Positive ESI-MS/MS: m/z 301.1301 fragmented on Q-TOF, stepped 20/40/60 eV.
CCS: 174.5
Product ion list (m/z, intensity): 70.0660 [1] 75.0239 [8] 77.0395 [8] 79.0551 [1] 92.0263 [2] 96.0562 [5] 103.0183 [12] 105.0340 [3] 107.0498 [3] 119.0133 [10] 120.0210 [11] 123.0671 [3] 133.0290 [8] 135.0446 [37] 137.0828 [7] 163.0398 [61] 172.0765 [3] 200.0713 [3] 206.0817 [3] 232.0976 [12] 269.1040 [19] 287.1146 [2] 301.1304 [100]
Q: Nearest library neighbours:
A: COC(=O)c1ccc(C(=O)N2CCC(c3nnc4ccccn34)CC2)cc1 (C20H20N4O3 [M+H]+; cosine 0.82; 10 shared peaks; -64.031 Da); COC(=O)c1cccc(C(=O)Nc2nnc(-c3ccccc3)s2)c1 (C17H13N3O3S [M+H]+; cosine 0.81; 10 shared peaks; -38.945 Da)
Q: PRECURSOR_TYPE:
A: [M+H]+
Q: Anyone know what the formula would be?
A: C15H16N4O3
Q: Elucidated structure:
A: COC(=O)c1cccc(C(=O)N2CCn3cnnc3C2C)c1
